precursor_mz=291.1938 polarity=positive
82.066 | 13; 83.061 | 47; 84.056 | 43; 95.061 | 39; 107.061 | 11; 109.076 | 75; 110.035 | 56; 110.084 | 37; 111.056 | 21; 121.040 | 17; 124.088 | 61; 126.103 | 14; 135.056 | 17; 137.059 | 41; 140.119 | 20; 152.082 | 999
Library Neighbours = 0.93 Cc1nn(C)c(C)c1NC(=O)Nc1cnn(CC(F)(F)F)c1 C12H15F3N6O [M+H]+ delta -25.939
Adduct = [M+H]+
Formula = C14H22N6O
Precursor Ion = C14H23N6O+
Fragments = 152.082 C7H10N3O+, 124.088 C6H10N3+, 110.035 C4H4N3O+, 109.076 C6H9N2+, 83.061 C4H7N2+
Smiles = Cc1nn(C)c(C)c1NC(=O)Nc1cnn(CC(C)C)c1
Instrument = Bruker timsTOF Pro 2
Collision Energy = 40 eV
